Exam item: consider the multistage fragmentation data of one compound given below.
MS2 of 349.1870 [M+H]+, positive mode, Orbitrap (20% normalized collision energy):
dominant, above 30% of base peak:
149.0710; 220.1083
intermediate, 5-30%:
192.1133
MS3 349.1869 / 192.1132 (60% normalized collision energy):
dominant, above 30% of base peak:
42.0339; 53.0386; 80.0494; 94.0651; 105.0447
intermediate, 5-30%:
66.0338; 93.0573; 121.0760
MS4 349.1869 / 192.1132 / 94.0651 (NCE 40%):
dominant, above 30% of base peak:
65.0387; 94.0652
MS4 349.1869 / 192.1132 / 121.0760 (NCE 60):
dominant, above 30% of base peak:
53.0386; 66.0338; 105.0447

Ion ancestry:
C17H25N4O4+, minus C7H11NO3 gives C10H14N3O+, minus C4H6N2O gives C6H8N+
C17H25N4O4+, minus C7H11NO3 gives C10H14N3O+, minus C3H5NO gives C7H9N2+
Anyone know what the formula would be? C17H24N4O4. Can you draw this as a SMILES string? CN(CC(=O)N1CCCC(C(=O)O)C1)C(=O)C1CC1c1cnn(C)c1.
